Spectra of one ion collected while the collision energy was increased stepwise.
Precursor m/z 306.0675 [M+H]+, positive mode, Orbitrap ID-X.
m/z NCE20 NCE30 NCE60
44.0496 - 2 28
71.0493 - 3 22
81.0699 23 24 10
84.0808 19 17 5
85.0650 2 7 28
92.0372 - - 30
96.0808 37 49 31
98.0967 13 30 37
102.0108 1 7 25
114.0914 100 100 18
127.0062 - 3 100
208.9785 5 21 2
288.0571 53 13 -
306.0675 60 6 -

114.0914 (C6H12NO+) is most intense at low collision energy but is overtaken by 127.0062 (C5H4ClN2+) at high collision energy.
FRAGMENTS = 288.0571 C11H15ClN3O2S+, 127.0062 C5H4ClN2+, 114.0914 C6H12NO+, 98.0967 C6H12N+, 96.0808 C6H10N+, 92.0372 C5H4N2+, 85.0650 C5H9O+, 84.0808 C5H10N+
FORMULA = C11H16ClN3O3S
SMILES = C1CCC(O)CCN1S(=O)(=O)c1cc(Cl)cnc1N
